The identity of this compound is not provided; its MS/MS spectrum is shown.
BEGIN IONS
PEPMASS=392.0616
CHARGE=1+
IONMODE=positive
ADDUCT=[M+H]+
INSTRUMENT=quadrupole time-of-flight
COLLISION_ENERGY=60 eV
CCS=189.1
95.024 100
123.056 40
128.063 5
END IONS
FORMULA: C17H18BrN3O3
SMILES: CCn1cc(C(=O)N2CC(C(=O)O)C(c3ccc(Br)cc3)C2)cn1
